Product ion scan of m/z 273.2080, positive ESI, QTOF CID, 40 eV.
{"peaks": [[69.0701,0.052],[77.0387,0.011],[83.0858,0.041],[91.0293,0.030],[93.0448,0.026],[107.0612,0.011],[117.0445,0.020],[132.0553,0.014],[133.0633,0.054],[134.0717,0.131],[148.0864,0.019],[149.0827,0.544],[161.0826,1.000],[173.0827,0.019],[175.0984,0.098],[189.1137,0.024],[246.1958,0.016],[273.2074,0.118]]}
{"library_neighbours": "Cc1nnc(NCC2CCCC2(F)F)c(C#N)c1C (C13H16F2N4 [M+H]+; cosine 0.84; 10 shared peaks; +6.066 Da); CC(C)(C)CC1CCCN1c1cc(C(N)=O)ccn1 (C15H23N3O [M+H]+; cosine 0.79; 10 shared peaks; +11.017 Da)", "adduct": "[M+H]+", "candidate_formulas": "C13H25FN4O (-1.9 ppm), C16H24N4 (+2.3 ppm), C15H29ClN2 (-4.4 ppm), C15H28O4 (+7.2 ppm)", "formula": "C16H24N4", "rdbe": "7", "smiles": "C1CC(CCC)CCN(c2nnc(C)c(C)c2C#N)C1"}
